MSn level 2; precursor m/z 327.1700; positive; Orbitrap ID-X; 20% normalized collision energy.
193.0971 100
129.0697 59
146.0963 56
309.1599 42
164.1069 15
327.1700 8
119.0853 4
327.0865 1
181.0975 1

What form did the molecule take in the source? [M+H]+. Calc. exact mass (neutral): 326.1630. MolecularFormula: C19H22N2O3. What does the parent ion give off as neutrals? H2O (water) to 309.1599. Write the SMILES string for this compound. N(CC1(O)Cc2ccccc2C1)C(=O)Nc1ccc(OCC)cc1.
